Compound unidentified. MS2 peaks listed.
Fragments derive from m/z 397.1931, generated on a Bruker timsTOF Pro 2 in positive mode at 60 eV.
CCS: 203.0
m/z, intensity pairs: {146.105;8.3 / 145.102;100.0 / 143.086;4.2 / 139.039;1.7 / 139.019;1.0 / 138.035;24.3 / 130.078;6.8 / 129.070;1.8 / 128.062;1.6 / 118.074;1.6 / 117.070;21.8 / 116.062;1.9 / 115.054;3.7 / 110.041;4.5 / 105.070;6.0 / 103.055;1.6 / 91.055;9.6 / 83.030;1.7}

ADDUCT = [M+H]+
FRAGMENTS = 138.035 C7H5FNO+, 117.070 C9H9+, 91.055 C7H7+
DIAGNOSTIC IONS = 91.055 = benzyl/tropylium
FORMULA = C23H25FN2O3
RDBE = 12
GROUPS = amide, benzene ring, morpholine, aryl fluoride
SMILES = CC1(C(=O)Nc2ccc(C(=O)N3CCOCC3)c(F)c2)CCCc2ccccc21
